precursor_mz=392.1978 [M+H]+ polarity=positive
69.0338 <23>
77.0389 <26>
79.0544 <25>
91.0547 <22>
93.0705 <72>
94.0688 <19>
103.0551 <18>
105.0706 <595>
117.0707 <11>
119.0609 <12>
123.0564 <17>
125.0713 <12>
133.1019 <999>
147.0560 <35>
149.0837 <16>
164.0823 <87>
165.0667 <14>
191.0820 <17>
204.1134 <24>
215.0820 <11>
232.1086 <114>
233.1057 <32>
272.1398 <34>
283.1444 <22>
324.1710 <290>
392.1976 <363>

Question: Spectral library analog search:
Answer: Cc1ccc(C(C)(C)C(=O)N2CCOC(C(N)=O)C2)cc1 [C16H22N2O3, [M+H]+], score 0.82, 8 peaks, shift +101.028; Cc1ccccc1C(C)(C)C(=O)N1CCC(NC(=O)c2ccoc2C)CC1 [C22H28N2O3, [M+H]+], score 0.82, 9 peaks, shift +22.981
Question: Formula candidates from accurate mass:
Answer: C23H25N3O3 (+2.4 ppm), C15H26F5N3O3 (+2.8 ppm), C15H24F3N7O2 (-9.8 ppm); 78 CHNOPSFCl formulas within 10 ppm
Question: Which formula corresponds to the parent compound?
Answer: C23H25N3O3
Question: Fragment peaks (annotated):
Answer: 324.1710 C19H22N3O2+; 232.1086 C12H14N3O2+; 164.0823 C8H10N3O+; 133.1019 C10H13+; 93.0705 C7H9+
Question: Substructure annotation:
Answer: amide; benzene ring
Question: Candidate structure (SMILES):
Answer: Cc1ccc(C(C)(C)C(=O)Nc2ccc(OCc3noc(C4CC4)n3)cc2)cc1
Question: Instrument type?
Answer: Bruker timsTOF Pro 2
Question: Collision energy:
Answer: stepped 20/40/60 eV
Question: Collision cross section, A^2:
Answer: 208.4
